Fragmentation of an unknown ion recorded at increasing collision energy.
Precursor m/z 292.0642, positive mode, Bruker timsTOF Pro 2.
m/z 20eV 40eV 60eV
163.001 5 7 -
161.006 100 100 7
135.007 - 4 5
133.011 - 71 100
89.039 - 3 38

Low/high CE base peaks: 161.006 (C9H5OS+) / 133.011 (C8H5S+).
Precursor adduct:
[M+H]+
Major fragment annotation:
161.006 C9H5OS+; 133.011 C8H5S+
Which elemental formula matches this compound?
C14H13NO4S
Annotated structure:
c1csc2ccc(C(=O)N3CCOCC3C(=O)O)cc12
